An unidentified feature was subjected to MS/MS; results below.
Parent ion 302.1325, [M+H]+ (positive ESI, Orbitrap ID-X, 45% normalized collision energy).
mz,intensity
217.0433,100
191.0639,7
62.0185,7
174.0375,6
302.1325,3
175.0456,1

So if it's [M+H]+, the molecule itself is 302.1325 - 1.0073 = 301.1252 Da.
5 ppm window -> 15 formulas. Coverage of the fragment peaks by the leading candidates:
C8H21ClFN7S +0.2 ppm, 94%
C10H18F3N3O4 +0.9 ppm, 95%
C16H19N3OS +1.1 ppm, 100%
C15H21ClFNO2 +2.5 ppm, 88%
C13H20FN3O2S -2.7 ppm, 12%
Preferred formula C16H19N3OS -- +1.1 ppm, RDBE 9, strongest fragment support.
With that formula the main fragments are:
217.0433 C11H9N2OS+, loss of C5H11N
191.0639 C10H11N2S+, loss of C6H9NO
174.0375 C10H8NS+, loss of C6H12N2O
Parts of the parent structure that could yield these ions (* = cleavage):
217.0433 *C(=O)NCc1cncc(-c2cccs2)c1
191.0639 *NCc1cncc(-c2cccs2)c1
174.0375 *Cc1cncc(-c2cccs2)c1
Identified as O=C(NCc1cncc(-c2cccs2)c1)NC1CCCC1 (molecular formula C16H19N3OS).
